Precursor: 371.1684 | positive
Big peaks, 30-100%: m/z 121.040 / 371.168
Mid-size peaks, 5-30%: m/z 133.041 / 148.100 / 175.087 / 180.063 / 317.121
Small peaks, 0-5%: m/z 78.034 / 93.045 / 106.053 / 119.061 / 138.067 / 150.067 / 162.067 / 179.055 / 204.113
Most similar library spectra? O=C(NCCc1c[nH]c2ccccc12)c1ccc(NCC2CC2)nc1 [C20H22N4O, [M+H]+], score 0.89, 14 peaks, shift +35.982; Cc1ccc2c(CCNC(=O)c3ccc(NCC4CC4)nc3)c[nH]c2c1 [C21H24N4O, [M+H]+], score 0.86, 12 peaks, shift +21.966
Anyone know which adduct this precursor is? [M+H]+
What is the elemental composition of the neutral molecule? C20H20F2N4O
Annotate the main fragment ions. 180.063 C10H8F2N+, 175.087 C10H11N2O+, 148.100 C9H12N2+, 133.041 C7H5N2O+, 121.040 C6H5N2O+
Write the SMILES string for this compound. [nH]1cc(CCNC(=O)c2ccc(NCC3CC3)nc2)c2c(F)cc(F)cc12
Instrument: Bruker timsTOF Pro 2
Which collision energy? stepped 20/40/60 eV
Collision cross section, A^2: 185.0
